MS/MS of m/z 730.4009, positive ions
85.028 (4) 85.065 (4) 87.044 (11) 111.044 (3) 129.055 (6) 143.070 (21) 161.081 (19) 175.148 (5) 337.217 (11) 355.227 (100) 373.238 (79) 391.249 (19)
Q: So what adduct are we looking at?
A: [M+NH4]+
Q: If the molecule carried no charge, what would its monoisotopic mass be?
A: 712.3670
Q: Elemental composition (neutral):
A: C36H56O14
Q: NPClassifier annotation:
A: Terpenoids; Steroids
Q: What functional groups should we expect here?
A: lactone; alcohol; methoxy; glycoside; steroid-type tetracycle
Q: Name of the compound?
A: Acobioside a
Q: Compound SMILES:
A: COC1C(O)C(OC2CC(O)C3(C)C(CCC4C3CCC3(C)C(C5=CC(=O)OC5)CCC43O)C2)OC(C)C1OC1OC(CO)C(O)C(O)C1O
Q: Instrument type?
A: Orbitrap ID-X
Q: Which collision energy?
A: NCE 20
